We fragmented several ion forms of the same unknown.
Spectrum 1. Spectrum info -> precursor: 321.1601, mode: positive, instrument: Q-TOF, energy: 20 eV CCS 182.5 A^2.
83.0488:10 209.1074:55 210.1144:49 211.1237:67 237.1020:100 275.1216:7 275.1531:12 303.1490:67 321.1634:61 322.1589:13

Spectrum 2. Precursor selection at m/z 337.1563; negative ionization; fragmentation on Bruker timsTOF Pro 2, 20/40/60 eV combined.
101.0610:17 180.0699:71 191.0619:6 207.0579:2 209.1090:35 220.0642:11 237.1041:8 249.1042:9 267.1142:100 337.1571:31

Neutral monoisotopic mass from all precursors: 338.1634 from 321.1601 as [M+H-H2O]+, 338.1636 from 337.1563 as [M-H]-.
formula: C20H22N2O3
fragments: from the [M+H-H2O]+ precursor, 303.1490 C20H19N2O+; 237.1020 C15H13N2O+; 211.1237 C14H15N2+; 210.1144 C14H14N2+; 209.1074 C14H13N2+
name: N-(9-ethyl-9H-carbazol-3-yl)-2-hydroxy-2-(1-hydroxycyclobutyl)acetamide
smiles: CCn1c2ccccc2c2cc(NC(=O)C(O)C3(O)CCC3)ccc21
